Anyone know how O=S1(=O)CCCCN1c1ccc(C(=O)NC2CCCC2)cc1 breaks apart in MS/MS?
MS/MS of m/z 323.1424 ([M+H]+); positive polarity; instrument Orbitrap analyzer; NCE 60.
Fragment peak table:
55.054,5
69.070,12
93.057,2
96.044,2
105.057,3
106.065,100
118.065,5
119.073,5
120.044,4
120.081,2
132.044,12
146.096,6
148.112,33
149.071,26
174.091,14
190.086,3
191.118,4
237.069,2
238.053,78
255.080,10
